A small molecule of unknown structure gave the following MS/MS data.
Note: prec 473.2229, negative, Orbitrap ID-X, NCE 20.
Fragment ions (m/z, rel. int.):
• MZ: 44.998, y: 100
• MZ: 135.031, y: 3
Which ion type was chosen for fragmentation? [M+HCOO]-
Which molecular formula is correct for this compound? C23H32N4O2S
Present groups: amide, methoxy, benzene ring, piperidine
Which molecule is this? N-(3-METHOXYPROPYL)-1-(6-{[4-(PROPAN-2-YL)PHENYL]SULFANYL}PYRIDAZIN-3-YL)PIPERIDINE-4-CARBOXAMIDE
Proposed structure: COCCCNC(=O)C1CCN(c2ccc(Sc3ccc(C(C)C)cc3)nn2)CC1
